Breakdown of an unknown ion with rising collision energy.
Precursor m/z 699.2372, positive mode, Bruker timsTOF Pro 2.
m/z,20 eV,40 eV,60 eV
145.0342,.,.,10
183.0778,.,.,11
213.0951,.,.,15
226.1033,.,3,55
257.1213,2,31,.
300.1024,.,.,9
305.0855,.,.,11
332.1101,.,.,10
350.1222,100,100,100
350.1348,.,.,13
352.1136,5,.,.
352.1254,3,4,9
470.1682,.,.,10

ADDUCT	[2M+H]+
FRAGMENTS	350.1222 C18H21FNO3S+
FORMULA	C18H20FNO3S
NAME	4-[4-(ethanesulfonyl)phenyl]-2-(3-fluorophenyl)morpholine
SMILES	CCS(=O)(=O)c1ccc(N2CCOC(c3cccc(F)c3)C2)cc1
